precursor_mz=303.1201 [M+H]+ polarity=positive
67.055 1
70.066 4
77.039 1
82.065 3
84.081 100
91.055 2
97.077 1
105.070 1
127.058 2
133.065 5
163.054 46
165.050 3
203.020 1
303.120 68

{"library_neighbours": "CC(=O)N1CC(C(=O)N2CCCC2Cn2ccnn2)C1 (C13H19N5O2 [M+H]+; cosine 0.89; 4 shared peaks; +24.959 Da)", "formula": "C13H22N2O2S2", "fragments": "84.081 C5H10N+, 82.065 C5H8N+, 70.066 C4H8N+", "smiles": "s1c(C(C)(C)C)ccc1S(=O)(=O)NC1CCCNC1", "instrument": "Bruker timsTOF Pro 2", "collision_energy": "stepped 20/40/60 eV", "ccs": "176.0"}
